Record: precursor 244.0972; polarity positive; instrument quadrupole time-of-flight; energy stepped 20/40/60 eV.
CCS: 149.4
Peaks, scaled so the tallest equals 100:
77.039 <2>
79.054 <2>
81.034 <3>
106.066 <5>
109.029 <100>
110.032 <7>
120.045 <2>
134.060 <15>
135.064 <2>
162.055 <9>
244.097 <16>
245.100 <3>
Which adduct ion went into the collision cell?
[M+H]+
Molecular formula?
C14H13NO3
Which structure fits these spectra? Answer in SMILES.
Cc1ccoc1C(=O)N1CCOc2ccccc21
Compound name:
4-(3-methylfuran-2-carbonyl)-3,4-dihydro-2H-1,4-benzoxazine
